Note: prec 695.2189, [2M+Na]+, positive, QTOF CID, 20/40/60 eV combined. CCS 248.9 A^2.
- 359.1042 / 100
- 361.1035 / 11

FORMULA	C16H20N2O4S
